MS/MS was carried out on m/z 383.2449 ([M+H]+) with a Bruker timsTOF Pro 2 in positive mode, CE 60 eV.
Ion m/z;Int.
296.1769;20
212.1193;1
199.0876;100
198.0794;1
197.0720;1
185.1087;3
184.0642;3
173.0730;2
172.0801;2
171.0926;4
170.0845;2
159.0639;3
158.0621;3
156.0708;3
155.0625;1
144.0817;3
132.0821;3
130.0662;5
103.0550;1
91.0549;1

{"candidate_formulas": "C22H30N4O2 (+2.0 ppm), C20H35N2O3P (-2.4 ppm), C16H35ClN4O4 (+7.7 ppm), C18H26N10 (+9.0 ppm), C10H27F5N10 (+9.4 ppm); 43 CHNOPSFCl formulas within 10 ppm", "formula": "C22H30N4O2", "fragments": "296.1769 C18H22N3O+, 199.0876 C12H11N2O+, 171.0926 C11H11N2+, 156.0708 C10H8N2+", "neutral_losses": "C4H9NO (morpholine) to 296.1769", "groups": "amide; tertiary amine; benzene ring; piperidine; morpholine; pyrazole", "smiles": "c1ccc(C)c(-n2ncc(C(=O)N3CCCCC3CN3CCOCC3)c2C)c1"}
